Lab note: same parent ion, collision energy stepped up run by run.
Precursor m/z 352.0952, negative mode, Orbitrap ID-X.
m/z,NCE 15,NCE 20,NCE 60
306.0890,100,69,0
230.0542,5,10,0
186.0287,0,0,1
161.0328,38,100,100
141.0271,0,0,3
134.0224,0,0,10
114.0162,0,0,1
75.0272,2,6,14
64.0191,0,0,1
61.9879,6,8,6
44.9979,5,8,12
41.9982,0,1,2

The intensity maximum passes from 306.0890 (C12H15F3N3OS-) at low energy to 161.0328 (C6H4F3N2-) at high energy.
PRECURSOR_TYPE: [M+HCOO]-. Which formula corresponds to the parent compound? C12H16F3N3OS. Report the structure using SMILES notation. CC(C)SCCNC(=O)Nc1cc(C(F)(F)F)ccn1. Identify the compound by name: 3-[2-(propan-2-ylsulfanyl)ethyl]-1-[4-(trifluoromethyl)pyridin-2-yl]urea.
